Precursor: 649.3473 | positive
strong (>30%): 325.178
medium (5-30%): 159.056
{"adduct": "[2M+H]+", "formula": "C17H20N6O", "precursor_ion": "C34H41N12O2+", "fragments": "325.178 C17H21N6O+; 159.056 C9H7N2O+", "name": "7-{5-methylimidazo[1,2-a]pyridine-2-carbonyl}-3-(propan-2-yl)-5H,6H,7H,8H-[1,2,4]triazolo[4,3-a]pyrazine", "smiles": "c1cc(C)n2cc(C(=O)N3CCn4c(nnc4C(C)C)C3)nc2c1", "instrument": "Bruker timsTOF Pro 2", "collision_energy": "40 eV", "ccs": "251.9"}
